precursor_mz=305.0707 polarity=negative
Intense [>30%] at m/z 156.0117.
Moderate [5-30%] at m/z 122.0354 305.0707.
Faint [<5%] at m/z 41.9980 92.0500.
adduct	[M-H]-
formula	C13H14N4O3S
diagnostic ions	41.9980 = cyanate
rdbe	9
name	N-{2-[(phenylsulfonyl)amino]ethyl}pyrazine-2-carboxamide
smiles	O=C(NCCNS(=O)(=O)c1ccccc1)c1cnccn1
instrument	Orbitrap ID-X
collision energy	30% (normalized)
